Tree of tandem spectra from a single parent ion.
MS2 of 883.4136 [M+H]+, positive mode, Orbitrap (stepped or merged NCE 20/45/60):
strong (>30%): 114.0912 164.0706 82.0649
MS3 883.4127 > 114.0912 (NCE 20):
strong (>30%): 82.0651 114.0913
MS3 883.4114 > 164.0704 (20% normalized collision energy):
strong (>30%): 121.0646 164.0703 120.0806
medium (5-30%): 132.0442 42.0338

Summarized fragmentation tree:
C49H55N8O8+ -(C43H43N7O7)-> C6H12NO+
C49H55N8O8+ -(C40H45N7O6)-> C9H10NO2+
Formula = C49H54N8O8
Class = Organoheterocyclic compounds > Naphthopyrans
Name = Velpatasvir
Smiles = COCC1CC(c2ncc(-c3ccc4c(c3)COc3cc5c(ccc6[nH]c(C7CCC(C)N7C(=O)C(NC(=O)OC)C(C)C)nc65)cc3-4)[nH]2)N(C(=O)C(NC(=O)OC)c2ccccc2)C1
